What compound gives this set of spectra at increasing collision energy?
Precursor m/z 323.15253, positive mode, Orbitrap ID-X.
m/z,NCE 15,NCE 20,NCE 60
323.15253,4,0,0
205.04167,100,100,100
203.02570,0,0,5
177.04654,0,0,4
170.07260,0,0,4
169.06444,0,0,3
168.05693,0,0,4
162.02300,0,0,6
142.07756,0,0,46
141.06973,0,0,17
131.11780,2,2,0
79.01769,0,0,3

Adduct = [M+H]+
Fragments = 205.04167 C12H10ClO+, 142.07756 C11H10+, 141.06973 C11H9+
Formula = C17H23ClN2O2
Smiles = c1(-c2cccc(Cl)c2C)ccc(CNCCNCC(C)O)o1
